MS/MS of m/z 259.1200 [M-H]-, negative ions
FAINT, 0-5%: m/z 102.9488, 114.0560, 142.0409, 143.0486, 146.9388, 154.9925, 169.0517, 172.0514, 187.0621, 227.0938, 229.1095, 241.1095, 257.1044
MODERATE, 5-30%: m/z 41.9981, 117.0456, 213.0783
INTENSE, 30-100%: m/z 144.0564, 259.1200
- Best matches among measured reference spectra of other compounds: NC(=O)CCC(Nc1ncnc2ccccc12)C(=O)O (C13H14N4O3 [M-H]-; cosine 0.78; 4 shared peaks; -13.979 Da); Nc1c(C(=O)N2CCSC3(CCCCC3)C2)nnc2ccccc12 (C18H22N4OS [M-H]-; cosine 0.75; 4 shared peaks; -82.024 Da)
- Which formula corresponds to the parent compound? C13H16N4O2
- Fingerprint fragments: 41.9981 = cyanate
- What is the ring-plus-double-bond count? 8
- Putative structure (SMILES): CCC(CO)NC(=O)c1ccc2c(N)ncnc2c1
- MS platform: Orbitrap ID-X
- Energy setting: merged NCE 20/30/45/60
